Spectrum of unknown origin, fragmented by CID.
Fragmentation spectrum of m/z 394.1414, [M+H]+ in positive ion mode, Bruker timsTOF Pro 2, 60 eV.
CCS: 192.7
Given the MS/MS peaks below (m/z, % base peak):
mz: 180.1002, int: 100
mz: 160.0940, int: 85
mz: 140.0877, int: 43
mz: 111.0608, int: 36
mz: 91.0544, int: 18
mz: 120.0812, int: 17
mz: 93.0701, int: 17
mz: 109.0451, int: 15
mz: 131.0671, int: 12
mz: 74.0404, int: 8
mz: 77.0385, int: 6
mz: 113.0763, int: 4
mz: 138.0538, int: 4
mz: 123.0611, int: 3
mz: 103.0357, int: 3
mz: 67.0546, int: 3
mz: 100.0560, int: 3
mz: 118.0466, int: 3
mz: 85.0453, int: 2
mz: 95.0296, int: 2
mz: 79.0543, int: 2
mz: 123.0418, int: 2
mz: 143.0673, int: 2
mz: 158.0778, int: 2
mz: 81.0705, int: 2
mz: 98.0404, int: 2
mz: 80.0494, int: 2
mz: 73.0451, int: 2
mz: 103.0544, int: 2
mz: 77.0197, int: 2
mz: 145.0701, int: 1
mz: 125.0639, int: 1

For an [M+H]+ ion, the uncharged species has mass 394.1414 - 1.0073 = 393.1341 Da.
Elemental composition C16H22F3N3O3S (+1.8 ppm, RDBE 6), picked from 134 formulas within 10 ppm.
Given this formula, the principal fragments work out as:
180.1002 C8H13F3N+, loss of C8H10N2O3S
160.0940 C8H12F2N+, loss of C8H11FN2O3S
131.0671 C7H9F2+, loss of C9H14FN3O3S
120.0812 C8H10N+, loss of C8H13F3N2O3S
111.0608 C7H8F+, loss of C9H15F2N3O3S
93.0701 C7H9+, loss of C9H14F3N3O3S
91.0544 C7H7+, loss of C9H16F3N3O3S
Bond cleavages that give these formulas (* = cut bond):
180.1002 *CN1CCC(C(F)(F)F)C1(C)C
Final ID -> CC1(C)C(C(F)(F)F)CCN1CCC(=O)Nc1cccc(S(N)(=O)=O)c1 | C16H22F3N3O3S
